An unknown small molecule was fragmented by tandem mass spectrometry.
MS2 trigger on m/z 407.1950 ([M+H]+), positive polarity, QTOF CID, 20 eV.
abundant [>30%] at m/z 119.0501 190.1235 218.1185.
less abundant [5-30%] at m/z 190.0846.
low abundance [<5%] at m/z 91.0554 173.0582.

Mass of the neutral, [M+H]+ basis: 407.1950 - 1.0073 = 406.1877 Da
Tolerance 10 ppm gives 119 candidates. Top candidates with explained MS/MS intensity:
C17H23FN8O3 0.0 ppm, 100%
C14H28Cl2N10 +0.4 ppm, 100%
C22H25F3N2O2 +2.2 ppm, 100%
C20H22N8O2 +2.8 ppm, 100%
In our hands C22H25F3N2O2 and C14H28Cl2N10 covered the product ions equally; we went with C22H25F3N2O2 (+2.2 ppm, RDBE 10).
Sub-formulas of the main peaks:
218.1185 C13H16NO2+, loss of C9H10F3N
190.0846 C9H11F3N+, loss of C13H15NO2
The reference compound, Cc1ccccc1C(=O)NC(C(=O)NCCc1ccc(C(F)(F)F)cc1)C(C)C, has the formula C22H25F3N2O2.
